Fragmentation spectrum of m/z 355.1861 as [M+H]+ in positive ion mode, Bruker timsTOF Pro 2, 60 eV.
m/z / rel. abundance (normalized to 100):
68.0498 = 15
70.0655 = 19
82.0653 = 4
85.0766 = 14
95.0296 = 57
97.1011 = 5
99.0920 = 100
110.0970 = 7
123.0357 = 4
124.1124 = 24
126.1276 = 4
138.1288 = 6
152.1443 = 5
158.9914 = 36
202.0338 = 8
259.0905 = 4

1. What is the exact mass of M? 354.1777
2. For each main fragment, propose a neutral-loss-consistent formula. 158.9914 C6H4FO2S+; 99.0920 C5H11N2+; 95.0296 C6H4F+
3. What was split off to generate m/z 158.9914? C12H24N2
4. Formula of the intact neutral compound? C18H27FN2O2S
5. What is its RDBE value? 6
6. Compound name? 1-(3,3-dimethylcyclopentyl)-4-(4-fluorobenzenesulfonyl)-1,4-diazepane
7. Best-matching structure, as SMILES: CC1(C)CCC(N2CCCN(S(=O)(=O)c3ccc(F)cc3)CC2)C1
